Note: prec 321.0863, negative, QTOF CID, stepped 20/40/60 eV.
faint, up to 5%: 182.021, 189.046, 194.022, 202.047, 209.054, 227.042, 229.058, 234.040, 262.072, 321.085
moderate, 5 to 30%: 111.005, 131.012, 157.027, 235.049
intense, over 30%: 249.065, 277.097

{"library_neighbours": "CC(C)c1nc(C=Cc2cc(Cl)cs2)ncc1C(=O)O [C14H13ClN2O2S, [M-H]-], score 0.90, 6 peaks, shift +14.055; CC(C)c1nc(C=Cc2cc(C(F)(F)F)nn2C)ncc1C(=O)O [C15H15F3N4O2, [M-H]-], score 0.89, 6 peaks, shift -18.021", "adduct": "[M-H]-", "candidate_formulas": "C16H13F3N2O2 (+2.1 ppm), C16H16F2N2OS (-4.9 ppm), C13H14N4O6 (+7.0 ppm); 73 CHNOPSFCl formulas within 10 ppm", "formula": "C16H13F3N2O2", "neutral_losses": "CO2 (carbon dioxide) to 277.097", "groups": "carboxylic acid; benzene ring; pyrimidine; aryl fluoride", "smiles": "CC(C)c1nc(C=Cc2cc(F)c(F)c(F)c2)ncc1C(=O)O"}
